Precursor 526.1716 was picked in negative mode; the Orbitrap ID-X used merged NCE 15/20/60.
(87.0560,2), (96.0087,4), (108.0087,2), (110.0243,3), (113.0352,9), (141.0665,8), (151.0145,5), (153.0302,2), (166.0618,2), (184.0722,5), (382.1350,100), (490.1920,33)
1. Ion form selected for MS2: [M+Cl]-
2. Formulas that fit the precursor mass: C22H29N5O8 (+1.2 ppm), C20H34N3O9P (-2.2 ppm), C21H34ClN3O8 (-2.5 ppm), C34H25N3O (+5.0 ppm); 126 CHNOPSFCl formulas within 5 ppm
3. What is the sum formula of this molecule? C22H29N5O8
4. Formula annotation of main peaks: 490.1920 C22H28N5O8-; 382.1350 C15H20N5O7-; 184.0722 C7H10N3O3-; 151.0145 C6H3N2O3-; 141.0665 C6H9N2O2-; 113.0352 C4H5N2O2-; 96.0087 C4H2NO2-
5. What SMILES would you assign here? CCOC(=O)C=CC(=O)N(CC(N)=O)NC(=O)C(C)NC(=O)C(C)NC(=O)OCc1ccccc1
